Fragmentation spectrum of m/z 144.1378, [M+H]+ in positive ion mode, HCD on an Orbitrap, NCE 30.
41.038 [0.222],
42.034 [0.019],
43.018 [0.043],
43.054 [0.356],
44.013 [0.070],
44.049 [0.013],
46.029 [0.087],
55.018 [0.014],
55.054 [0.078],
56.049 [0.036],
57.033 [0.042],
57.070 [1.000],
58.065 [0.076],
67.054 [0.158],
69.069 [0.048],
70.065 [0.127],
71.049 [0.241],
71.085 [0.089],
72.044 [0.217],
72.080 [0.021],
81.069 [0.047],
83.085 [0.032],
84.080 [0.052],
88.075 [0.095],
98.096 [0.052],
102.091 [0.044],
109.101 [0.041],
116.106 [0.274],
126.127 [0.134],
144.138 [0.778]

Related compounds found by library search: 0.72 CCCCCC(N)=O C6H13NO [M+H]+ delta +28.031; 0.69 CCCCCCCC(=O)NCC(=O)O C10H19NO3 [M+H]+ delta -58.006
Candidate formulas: C8H17NO (-3.4 ppm)
Molecular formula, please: C8H17NO
Molecular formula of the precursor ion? C8H18NO+
Likely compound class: Carboximidic acids and derivatives / Carboximidic acids
Substructure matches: amide
Molecular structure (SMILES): CCCC(CCC)C(N)=O
Compound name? Valpromide
